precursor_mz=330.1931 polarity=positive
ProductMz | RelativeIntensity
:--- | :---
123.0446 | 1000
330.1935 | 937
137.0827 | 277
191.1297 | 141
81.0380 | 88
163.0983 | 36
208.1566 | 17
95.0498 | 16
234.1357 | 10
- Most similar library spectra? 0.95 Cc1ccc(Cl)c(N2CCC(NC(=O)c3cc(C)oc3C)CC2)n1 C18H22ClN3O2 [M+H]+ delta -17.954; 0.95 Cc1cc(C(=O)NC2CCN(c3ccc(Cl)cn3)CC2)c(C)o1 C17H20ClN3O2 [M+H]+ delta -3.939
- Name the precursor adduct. [M+H]+
- Proposed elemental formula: C17H23N5O2
- Major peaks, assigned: 191.1297 C10H15N4+, 137.0827 C6H9N4+, 123.0446 C7H7O2+
- Moieties: amide, piperidine, furan, pyrimidine
- What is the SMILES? c1(C)oc(C)cc1C(=O)NC1CCN(c2cc(NC)ncn2)CC1
- Compound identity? 2,5-dimethyl-N-{1-[6-(methylamino)pyrimidin-4-yl]piperidin-4-yl}furan-3-carboxamide
- Which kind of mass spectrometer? Bruker timsTOF Pro 2
- Which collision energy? 20/40/60 eV combined
- CCS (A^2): 191.6
